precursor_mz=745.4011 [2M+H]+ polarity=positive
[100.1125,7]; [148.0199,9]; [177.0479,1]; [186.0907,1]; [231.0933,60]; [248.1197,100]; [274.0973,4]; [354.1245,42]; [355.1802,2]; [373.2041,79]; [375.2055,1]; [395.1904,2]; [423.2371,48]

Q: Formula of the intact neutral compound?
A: C20H25FN4O2
Q: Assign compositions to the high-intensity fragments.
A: 248.1197 C13H15FN3O+; 231.0933 C13H12FN2O+; 100.1125 C6H14N+
Q: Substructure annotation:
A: amide, nitrile, urea, benzene ring, piperidine, aryl fluoride
Q: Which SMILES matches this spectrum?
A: c1c(C(=O)N2CCC(NC(=O)NC3CCCCC3)CC2)ccc(F)c1C#N
Q: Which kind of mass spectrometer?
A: Bruker timsTOF Pro 2
Q: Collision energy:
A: stepped 20/40/60 eV
Q: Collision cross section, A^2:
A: 268.3
